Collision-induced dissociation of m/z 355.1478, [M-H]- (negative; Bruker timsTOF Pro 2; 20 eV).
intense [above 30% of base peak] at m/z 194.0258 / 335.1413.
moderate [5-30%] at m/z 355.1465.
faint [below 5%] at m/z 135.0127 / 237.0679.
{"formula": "C17H22F2N2O4", "fragments": "335.1413 C17H20FN2O4-; 194.0258 C9H5FNO3-", "neutral_losses": "FH (hydrogen fluoride) to 335.1413", "groups": "ester; amide; methoxy; benzene ring; aryl fluoride", "smiles": "COC(=O)c1cc(NC(=O)C(C)NC(=O)CC(C)(C)C)c(F)cc1F", "name": "methyl 5-[2-(3,3-dimethylbutanamido)propanamido]-2,4-difluorobenzoate"}
